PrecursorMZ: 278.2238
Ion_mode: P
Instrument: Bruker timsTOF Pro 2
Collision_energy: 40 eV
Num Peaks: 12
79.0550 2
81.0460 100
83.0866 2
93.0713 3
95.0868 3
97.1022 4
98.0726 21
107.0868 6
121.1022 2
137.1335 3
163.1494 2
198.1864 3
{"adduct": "[M+H]+", "neutral_mass": "277.2154", "formula": "C16H27N3O", "smiles": "CC(C)(C)C1CCC(CC(=O)NCc2ncc[nH]2)CC1", "name": "2-(4-tert-butylcyclohexyl)-N-[(1H-imidazol-2-yl)methyl]acetamide"}
